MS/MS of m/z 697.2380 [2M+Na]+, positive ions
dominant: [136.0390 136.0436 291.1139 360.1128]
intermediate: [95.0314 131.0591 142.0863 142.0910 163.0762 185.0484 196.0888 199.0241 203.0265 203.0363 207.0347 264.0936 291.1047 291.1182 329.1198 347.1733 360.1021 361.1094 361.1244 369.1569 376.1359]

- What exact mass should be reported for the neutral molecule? 337.1238
- Based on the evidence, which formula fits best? C16H17F2N3O3
- Determine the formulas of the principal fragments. 360.1128 C16H17F2N3NaO3+; 185.0484 C9H7FN2Na+; 142.0863 C7H12NO2+
- Write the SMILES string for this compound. CCOC(=O)C(C)N(C)C(=O)c1cnn(-c2ccc(F)cc2F)c1
- MS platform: Bruker timsTOF Pro 2
- Which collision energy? 60 eV
- Collision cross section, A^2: 255.5
